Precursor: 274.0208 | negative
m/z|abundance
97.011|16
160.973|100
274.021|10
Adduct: [M-H]-
Formula: C10H13NO4S2
Smiles: Cc1ccc(S(=O)(=O)N2CCCC2C(=O)O)s1
Instrument: Orbitrap ID-X
Collision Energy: NCE 20
